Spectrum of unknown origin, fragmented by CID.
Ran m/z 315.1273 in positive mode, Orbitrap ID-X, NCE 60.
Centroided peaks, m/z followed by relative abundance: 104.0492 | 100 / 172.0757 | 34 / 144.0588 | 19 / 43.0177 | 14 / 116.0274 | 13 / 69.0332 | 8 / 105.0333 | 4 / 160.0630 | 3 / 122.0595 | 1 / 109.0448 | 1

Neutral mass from [M+H]+: 315.1273 - 1.0073 = 314.1200 Da.
Neutral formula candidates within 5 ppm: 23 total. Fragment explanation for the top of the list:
C16H18N4OS -0.3 ppm, 99%
C14H20FN2O3P +1.5 ppm, 100%
C13H16F2N4O3 +3.1 ppm, 84%
C13H19FN4O2S -4.0 ppm, 100%
Result: C16H18N4OS (-0.3 ppm, RDBE 10). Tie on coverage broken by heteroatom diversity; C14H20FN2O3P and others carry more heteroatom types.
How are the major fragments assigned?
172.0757 C11H10NO+, loss of C5H9N3S
144.0588 C5H10N3S+, loss of C11H9NO
116.0274 C3H6N3S+, loss of C13H13NO
Likely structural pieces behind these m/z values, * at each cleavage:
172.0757 *Cc1nc(-c2ccccc2)oc1C
144.0588 *Sc1nnc(C)n1CC
116.0274 *Sc1nnc(C)n1*
Output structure CCn1c(C)nnc1SCc1nc(-c2ccccc2)oc1C, formula C16H18N4OS.
